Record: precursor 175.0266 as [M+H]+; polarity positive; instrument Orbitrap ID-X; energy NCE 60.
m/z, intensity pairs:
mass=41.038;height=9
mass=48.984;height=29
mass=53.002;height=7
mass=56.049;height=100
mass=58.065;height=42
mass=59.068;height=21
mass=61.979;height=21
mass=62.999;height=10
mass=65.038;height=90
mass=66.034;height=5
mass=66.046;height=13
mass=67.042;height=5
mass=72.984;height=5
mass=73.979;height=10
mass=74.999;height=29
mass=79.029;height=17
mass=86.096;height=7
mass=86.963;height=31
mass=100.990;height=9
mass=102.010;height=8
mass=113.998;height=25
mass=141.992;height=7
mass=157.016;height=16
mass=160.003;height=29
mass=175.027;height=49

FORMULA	C6H7ClN2O2
SMILES	CCc1[nH]nc(C(=O)O)c1Cl
NAME	4-chloro-3-ethyl-1H-pyrazole-5-carboxylic acid
